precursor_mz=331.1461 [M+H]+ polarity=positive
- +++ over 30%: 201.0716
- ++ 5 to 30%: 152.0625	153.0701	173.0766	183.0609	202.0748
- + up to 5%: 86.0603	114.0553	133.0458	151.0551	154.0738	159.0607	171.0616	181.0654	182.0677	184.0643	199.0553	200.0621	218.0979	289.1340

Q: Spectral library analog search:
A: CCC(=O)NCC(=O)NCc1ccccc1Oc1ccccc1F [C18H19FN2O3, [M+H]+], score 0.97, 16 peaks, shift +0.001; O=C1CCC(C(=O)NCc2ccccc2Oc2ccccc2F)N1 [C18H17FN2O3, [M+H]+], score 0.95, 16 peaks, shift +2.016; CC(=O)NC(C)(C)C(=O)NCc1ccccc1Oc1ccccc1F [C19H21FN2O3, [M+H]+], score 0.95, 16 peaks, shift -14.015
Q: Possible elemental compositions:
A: C18H19FN2O3 (+2.6 ppm), C10H23FN4O5S (+4.6 ppm), C21H18N2O2 (+6.0 ppm), C18H22ClF3 (+7.9 ppm), C13H22N4O4S (+8.0 ppm); 61 CHNOPSFCl formulas within 10 ppm
Q: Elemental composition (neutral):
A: C18H19FN2O3
Q: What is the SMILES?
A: N(Cc1ccccc1Oc1ccccc1F)C(=O)C(C)NC(C)=O
Q: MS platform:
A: Bruker timsTOF Pro 2
Q: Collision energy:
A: stepped 20/40/60 eV
Q: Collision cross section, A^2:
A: 248.5
